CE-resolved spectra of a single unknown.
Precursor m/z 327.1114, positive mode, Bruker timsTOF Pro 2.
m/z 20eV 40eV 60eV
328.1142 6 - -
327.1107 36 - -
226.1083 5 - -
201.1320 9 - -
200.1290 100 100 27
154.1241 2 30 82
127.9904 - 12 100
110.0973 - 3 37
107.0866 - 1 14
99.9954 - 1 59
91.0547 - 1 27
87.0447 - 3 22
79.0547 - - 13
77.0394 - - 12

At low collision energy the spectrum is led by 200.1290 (C10H18NO3+); at high energy, 127.9904 (C5H3ClNO+) takes over.
{"adduct": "[M+H]+", "formula": "C15H19ClN2O4", "smiles": "O=C(O)C1CCC(C2CCN(C(=O)c3cc(Cl)c[nH]3)CC2)O1"}
